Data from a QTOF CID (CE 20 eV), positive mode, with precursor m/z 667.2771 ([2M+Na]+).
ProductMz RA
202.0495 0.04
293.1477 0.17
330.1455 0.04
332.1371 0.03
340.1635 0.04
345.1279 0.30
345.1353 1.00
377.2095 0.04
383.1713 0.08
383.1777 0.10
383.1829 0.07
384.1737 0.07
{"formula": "C18H18N4O2"}
